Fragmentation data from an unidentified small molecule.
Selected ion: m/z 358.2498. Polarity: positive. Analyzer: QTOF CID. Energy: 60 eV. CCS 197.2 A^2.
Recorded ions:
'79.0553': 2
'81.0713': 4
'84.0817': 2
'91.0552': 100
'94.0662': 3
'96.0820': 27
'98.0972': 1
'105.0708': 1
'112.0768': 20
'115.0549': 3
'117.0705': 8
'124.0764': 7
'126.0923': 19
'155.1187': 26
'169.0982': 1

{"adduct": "[M+H]+", "neutral_mass": "357.2416", "precursor_ion": "C21H32N3O2+", "fragments": "155.1187 C8H15N2O+, 126.0923 C7H12NO+, 112.0768 C6H10NO+, 96.0820 C6H10N+, 91.0552 C7H7+", "formula": "C21H31N3O2", "groups": "amide, tertiary amine, benzene ring, piperidine", "smiles": "c1ccc(C(NC(=O)CN2CCC(C(=O)NC)CC2)C2CCCC2)cc1"}
